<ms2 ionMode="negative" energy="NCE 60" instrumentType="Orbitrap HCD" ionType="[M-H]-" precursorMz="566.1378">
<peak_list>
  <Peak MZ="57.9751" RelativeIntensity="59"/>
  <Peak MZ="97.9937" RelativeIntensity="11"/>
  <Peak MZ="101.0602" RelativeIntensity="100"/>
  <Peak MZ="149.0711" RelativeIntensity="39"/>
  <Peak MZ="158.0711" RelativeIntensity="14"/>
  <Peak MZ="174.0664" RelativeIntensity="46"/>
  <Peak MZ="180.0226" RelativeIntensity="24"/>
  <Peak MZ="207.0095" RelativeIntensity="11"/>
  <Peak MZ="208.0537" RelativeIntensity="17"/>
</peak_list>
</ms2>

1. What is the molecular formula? C23H29N5O8S2
2. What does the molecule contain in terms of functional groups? ester; amide; lactam; carbamate; thioether; thiazole
3. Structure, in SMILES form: CCC=C(C(=O)NC1C(=O)N2C(C(=O)OCOC(=O)C(C)(C)C)=C(COC(N)=O)CSC12)c1csc(N)n1
4. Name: Cefcapene pivoxil
